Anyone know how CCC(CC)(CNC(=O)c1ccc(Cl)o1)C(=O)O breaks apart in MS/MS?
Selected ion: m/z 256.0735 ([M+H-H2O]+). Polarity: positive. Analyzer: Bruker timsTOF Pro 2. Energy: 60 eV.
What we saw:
72.985[67%] <C3H2Cl+>
91.055[11%] <C7H7+>
100.980[12%] <C4H2ClO+>
128.974[100%] <C5H2ClO2+>
